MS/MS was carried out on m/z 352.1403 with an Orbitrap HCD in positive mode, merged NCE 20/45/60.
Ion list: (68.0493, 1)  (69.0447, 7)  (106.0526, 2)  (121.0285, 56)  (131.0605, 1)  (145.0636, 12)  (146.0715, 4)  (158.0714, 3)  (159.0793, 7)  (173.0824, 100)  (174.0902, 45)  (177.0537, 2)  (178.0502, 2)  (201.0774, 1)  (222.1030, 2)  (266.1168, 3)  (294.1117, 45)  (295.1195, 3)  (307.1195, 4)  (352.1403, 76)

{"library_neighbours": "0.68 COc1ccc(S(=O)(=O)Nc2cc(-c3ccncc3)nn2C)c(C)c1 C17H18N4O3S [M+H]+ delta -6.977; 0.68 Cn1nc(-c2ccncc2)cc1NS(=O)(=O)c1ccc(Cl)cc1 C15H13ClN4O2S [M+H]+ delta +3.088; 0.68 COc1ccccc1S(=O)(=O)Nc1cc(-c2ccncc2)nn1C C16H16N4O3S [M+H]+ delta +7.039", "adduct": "[M+H]+", "candidate_formulas": "C18H17N5O3 (-0.3 ppm), C12H24F3NO5S (+0.8 ppm), C14H21F3N3O2P (+1.9 ppm), C15H26FNO3S2 (-2.3 ppm), C13H26ClN5S2 (+3.4 ppm); 32 CHNOPSFCl formulas within 5 ppm", "formula": "C18H17N5O3", "fragments": "173.0824 C9H9N4+, 145.0636 C8H7N3+, 121.0285 C7H5O2+", "smiles": "NC(=O)COc1ccc(C(=O)NCc2ccnc(-n3ccnc3)c2)cc1"}
